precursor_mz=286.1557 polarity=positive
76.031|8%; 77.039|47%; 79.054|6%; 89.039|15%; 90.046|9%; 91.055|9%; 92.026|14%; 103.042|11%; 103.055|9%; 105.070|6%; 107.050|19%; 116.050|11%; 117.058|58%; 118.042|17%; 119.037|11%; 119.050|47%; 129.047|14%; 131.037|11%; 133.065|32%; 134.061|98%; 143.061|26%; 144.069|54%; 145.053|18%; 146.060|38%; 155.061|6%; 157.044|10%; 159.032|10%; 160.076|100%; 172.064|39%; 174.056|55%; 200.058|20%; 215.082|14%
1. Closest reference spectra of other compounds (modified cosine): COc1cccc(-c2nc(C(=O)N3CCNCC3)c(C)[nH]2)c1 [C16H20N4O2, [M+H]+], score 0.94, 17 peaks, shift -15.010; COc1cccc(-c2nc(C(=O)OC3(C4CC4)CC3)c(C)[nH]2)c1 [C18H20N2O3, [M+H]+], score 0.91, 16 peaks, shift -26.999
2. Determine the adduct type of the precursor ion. [M+H]+
3. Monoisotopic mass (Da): 285.1477
4. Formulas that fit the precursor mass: C10H25Cl2N5 (-1.0 ppm), C16H19N3O2 (+2.4 ppm), C9H16FN9O (+7.9 ppm); 20 CHNOPSFCl formulas within 10 ppm
5. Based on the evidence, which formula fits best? C16H19N3O2
6. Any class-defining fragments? 77.039 = phenyl
7. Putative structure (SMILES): COc1cccc(-c2nc(C(=O)N3CC(C)C3)c(C)[nH]2)c1
8. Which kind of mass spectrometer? Bruker timsTOF Pro 2
9. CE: 60 eV
10. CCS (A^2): 172.8
